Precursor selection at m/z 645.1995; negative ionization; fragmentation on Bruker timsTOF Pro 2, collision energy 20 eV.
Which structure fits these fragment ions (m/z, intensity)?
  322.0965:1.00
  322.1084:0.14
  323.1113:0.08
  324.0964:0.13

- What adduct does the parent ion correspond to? [2M-H]-
- Which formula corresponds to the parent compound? C15H18ClN3O3
- Assign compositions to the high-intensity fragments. 322.0965 C15H17ClN3O3-
